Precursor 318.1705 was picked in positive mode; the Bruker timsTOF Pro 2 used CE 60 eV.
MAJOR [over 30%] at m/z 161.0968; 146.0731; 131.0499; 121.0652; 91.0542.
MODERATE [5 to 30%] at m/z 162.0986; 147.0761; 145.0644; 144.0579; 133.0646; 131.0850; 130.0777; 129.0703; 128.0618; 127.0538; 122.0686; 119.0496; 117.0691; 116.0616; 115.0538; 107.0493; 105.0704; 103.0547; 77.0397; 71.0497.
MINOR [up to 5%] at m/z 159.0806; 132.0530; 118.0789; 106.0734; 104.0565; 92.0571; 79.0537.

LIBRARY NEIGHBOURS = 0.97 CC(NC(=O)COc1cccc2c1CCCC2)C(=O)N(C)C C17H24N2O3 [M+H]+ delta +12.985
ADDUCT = [M+H]+
NEUTRAL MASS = 317.1627
FORMULA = C18H23NO4
FRAGMENTS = 161.0968 C11H13O+; 146.0731 C10H10O+; 121.0652 C8H9O+
DIAGNOSTIC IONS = 91.0542 = benzyl/tropylium
SMILES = c1cc(OC)cc2c1C(CC(=O)N1CCC(C(=O)O)C1)CCC2
